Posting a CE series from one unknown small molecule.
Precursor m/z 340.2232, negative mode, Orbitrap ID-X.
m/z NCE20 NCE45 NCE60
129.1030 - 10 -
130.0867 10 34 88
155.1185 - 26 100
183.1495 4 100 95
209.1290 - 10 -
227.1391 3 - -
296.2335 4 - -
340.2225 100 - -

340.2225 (C17H30N3O4-) dominates at low energy and 155.1185 (C8H15N2O-) at high energy.
By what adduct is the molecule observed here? [M-H]-
Chemical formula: C17H31N3O4
Anyone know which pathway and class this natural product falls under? Amino acids and Peptides / Small peptides / Dipeptides
Proposed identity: diprotin A
Top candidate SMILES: CCC(C)C(N)C(=O)N1CCCC1C(=O)NC(C(=O)O)C(C)CC
